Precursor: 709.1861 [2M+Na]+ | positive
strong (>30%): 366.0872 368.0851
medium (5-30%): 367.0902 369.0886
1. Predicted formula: C19H18ClNO3
2. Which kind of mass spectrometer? Bruker timsTOF Pro 2
3. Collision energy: 20 eV
4. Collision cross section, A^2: 259.7
